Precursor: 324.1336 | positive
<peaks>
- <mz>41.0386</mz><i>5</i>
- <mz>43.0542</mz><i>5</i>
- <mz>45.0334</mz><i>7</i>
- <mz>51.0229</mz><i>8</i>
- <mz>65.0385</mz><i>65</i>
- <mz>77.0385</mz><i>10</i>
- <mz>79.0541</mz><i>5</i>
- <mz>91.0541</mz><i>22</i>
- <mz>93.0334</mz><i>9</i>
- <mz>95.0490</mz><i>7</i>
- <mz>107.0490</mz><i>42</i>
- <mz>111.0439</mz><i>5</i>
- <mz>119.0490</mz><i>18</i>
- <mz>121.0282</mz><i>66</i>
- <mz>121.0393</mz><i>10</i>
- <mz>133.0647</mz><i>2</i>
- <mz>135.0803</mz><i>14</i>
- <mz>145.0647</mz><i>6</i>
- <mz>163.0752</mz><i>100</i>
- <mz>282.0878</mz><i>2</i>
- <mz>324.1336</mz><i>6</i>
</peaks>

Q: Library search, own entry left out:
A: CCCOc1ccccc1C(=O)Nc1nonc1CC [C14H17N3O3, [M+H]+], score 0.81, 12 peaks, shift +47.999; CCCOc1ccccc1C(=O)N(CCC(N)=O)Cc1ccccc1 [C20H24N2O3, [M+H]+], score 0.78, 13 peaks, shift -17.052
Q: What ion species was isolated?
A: [M+H]+
Q: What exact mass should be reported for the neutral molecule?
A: 323.1270
Q: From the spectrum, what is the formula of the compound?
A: C18H17N3O3
Q: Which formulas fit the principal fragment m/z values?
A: 163.0752 C10H11O2+, 121.0282 C7H5O2+, 107.0490 C7H7O+, 91.0541 C7H7+, 65.0385 C5H5+
Q: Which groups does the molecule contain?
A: amide, benzene ring
Q: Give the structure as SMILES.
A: CCCOc1ccccc1C(=O)Nc1nonc1-c1ccccc1
Q: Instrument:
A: Orbitrap ID-X, MSn scans merged into one pseudo-MS2
Q: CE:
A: NCE 15/20/40/60 merged
